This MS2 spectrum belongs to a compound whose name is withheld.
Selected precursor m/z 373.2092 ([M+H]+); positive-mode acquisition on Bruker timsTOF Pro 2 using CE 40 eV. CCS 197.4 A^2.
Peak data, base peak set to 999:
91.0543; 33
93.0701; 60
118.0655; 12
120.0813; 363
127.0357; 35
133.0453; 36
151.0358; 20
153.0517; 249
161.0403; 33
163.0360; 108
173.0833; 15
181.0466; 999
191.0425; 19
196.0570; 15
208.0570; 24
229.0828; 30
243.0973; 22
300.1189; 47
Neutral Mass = 372.2013
Precursor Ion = C22H27F2N2O+
Fragments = 300.1189 C18H16F2NO+, 181.0466 C10H7F2O+, 163.0360 C10H5F2+, 153.0517 C9H7F2+, 133.0453 C9H6F+, 127.0357 C7H5F2+, 120.0813 C8H10N+, 93.0701 C7H9+
Diagnostic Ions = 91.0543 = benzyl/tropylium
Formula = C22H26F2N2O
Rdbe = 10
Groups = amide; tertiary amine; benzene ring; aryl fluoride
Smiles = CC(C)N(C)Cc1ccc(CNC(=O)C2CC2c2ccc(F)cc2F)cc1
